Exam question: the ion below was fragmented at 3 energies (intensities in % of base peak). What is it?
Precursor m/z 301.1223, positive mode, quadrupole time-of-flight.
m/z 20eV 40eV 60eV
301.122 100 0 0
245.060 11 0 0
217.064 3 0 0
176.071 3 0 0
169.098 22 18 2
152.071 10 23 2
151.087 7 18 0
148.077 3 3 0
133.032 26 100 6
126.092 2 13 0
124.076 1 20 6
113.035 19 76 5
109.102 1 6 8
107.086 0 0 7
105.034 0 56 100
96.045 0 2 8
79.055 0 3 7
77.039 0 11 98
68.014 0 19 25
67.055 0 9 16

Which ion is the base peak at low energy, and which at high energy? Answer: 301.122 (C13H21N2O4S+) and 105.034 (C7H5O+), respectively.
Adduct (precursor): [M+H]+
Product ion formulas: 245.060 C9H13N2O4S+; 169.098 C8H13N2O2+; 152.071 C8H10NO2+; 151.087 C8H11N2O+; 133.032 C5H9O2S+; 126.092 C7H12NO+; 124.076 C7H10NO+; 113.035 C4H5N2O2+
Molecular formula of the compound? C13H20N2O4S
Give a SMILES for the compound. CCC(C)c1cc(C(=O)NC2CCS(=O)(=O)CC2)on1
